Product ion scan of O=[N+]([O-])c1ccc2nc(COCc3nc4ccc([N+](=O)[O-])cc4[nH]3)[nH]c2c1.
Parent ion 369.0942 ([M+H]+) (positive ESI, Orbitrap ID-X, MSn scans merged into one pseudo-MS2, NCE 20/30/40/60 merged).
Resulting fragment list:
        mass    rel. int.   assignment
      91.042           37
     118.053           48      C7H6N2+
     130.053           22      C8H6N2+
     131.060           13      C8H7N2+
     132.068           17      C8H8N2+
     146.047           76     C8H6N2O+
     176.046           25    C8H6N3O2+
     178.038           14
     178.061           32    C8H8N3O2+
     192.040          100    C8H6N3O3+
     194.056           13    C8H8N3O3+
     369.095            9  C16H13N6O5+
